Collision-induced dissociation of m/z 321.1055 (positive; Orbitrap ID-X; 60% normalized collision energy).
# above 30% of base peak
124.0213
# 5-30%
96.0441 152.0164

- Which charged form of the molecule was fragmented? [M+H]+
- Best-fit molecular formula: C19H16N2OS
- Main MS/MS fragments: 152.0164 C7H6NOS+, 124.0213 C6H6NS+
- Compute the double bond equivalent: 13
- Structural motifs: amide, thioether, benzene ring, pyridine
- Molecular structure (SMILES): O=C(CSc1ccccn1)N(c1ccccc1)c1ccccc1
